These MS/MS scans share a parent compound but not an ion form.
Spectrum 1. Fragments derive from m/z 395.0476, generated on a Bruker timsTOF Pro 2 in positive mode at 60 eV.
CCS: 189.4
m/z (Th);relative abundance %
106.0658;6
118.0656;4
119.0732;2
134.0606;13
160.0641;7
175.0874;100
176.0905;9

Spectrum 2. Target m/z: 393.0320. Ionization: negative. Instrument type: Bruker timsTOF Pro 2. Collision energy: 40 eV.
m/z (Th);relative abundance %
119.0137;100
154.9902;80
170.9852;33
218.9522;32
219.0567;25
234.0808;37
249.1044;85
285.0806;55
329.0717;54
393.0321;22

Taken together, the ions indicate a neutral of 394.0403 from 395.0476 as [M+H]+; 394.0393 from 393.0320 as [M-H]-.
1. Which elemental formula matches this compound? C17H15ClN2O5S
2. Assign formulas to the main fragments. from the [M-H]- precursor, 218.9522 C7H4ClO4S-, 154.9902 C7H4ClO2-, 119.0137 C7H3O2-
3. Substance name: 3-chloro-4-[(2-methyl-1-oxo-1,2,3,4-tetrahydroisoquinolin-5-yl)sulfamoyl]benzoic acid
4. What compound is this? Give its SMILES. CN1CCc2c(NS(=O)(=O)c3ccc(C(=O)O)cc3Cl)cccc2C1=O
